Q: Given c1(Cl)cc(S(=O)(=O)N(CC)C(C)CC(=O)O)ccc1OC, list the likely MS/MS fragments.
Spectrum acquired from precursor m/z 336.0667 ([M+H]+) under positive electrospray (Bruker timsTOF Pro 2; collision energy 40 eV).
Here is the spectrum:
141.0103 1.00 = C7H6ClO+
204.9723 0.78 = C7H6ClO3S+
157.0053 0.66
169.0169 0.28
77.0392 0.24 = C6H5+
110.9998 0.22 = C6H4Cl+
125.9870 0.20
113.0159 0.09 = C6H6Cl+
72.0812 0.05 = C4H10N+
107.0135 0.03
139.0054 0.03
CCS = 169.0
